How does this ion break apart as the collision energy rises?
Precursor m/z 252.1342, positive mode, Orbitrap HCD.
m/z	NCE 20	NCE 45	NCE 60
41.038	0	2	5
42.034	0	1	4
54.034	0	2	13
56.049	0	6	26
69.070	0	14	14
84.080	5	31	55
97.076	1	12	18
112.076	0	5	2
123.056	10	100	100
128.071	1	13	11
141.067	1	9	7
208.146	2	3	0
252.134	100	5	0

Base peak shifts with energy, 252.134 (C12H18N3O3+) first, then 123.056 (C6H7N2O+) at the top of the ramp.
Question: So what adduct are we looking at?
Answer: [M+H]+
Question: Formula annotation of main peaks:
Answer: 128.071 C6H10NO2+; 123.056 C6H7N2O+; 97.076 C5H9N2+; 84.080 C5H10N+; 69.070 C5H9+; 56.049 C3H6N+; 54.034 C3H4N+
Question: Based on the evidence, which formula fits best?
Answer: C12H17N3O3
Question: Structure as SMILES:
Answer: Cc1cc(C(=O)N2CCCCC2C(=O)O)n(C)n1
